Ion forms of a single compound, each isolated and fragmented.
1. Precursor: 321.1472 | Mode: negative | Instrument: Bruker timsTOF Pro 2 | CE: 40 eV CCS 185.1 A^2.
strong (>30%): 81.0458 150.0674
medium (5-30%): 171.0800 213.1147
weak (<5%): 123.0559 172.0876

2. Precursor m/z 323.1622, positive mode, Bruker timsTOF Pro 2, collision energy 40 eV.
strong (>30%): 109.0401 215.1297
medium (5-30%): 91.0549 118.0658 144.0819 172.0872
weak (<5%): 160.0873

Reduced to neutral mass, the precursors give 322.1545 from 321.1472 as [M-H]-, 322.1549 from 323.1622 as [M+H]+.
Formula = C17H18N6O
Fragments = from the [M-H]- precursor, 213.1147 C12H13N4-; 172.0876 C10H10N3-; 150.0674 C7H8N3O-; 81.0458 C4H5N2-
Smiles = Cc1cc(C(=O)N2CCn3c(Cc4ccccc4)nnc3C2)[nH]n1
